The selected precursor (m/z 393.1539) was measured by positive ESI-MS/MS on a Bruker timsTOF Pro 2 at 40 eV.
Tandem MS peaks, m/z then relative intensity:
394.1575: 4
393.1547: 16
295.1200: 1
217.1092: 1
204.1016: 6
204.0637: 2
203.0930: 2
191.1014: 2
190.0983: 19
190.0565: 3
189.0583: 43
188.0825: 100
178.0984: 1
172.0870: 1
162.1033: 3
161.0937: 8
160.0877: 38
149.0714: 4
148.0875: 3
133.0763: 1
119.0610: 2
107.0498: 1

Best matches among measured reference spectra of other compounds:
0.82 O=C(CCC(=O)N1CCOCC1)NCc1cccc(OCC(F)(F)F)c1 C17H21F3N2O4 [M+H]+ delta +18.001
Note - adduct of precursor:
[M+H]+
Neutral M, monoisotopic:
392.1460
Neutral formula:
C19H19F3N4O2
Sum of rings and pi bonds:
11
SMILES:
Cc1nc2c(cc1C(=O)NCc1ccc(OCC(F)(F)F)cc1)c(C)nn2C
Name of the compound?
1,3,6-trimethyl-N-{[4-(2,2,2-trifluoroethoxy)phenyl]methyl}-1H-pyrazolo[3,4-b]pyridine-5-carboxamide
